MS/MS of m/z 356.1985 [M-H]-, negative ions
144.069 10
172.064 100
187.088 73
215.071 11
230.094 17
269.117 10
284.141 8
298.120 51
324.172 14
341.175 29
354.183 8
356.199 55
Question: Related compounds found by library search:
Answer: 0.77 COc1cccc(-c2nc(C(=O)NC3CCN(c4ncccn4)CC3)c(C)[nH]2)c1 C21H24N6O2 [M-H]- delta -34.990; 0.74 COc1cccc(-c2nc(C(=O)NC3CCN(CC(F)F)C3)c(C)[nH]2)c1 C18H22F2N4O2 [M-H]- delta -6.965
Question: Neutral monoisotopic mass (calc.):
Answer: 357.2052
Question: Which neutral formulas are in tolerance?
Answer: C20H27N3O3 (+1.5 ppm), C19H32ClNO3 (-3.6 ppm), C16H31F3NO2P (+3.7 ppm), C11H32N7O2PS (-5.1 ppm), C18H26F3N3O (+8.3 ppm); 41 CHNOPSFCl formulas within 10 ppm
Question: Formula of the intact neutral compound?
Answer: C20H27N3O3
Question: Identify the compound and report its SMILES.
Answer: c1(-c2cccc(OC)c2)nc(C(=O)NCC2(C(O)C(C)C)CC2)c(C)[nH]1
Question: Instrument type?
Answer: Bruker timsTOF Pro 2
Question: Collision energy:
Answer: 40 eV
Question: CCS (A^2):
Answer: 194.6
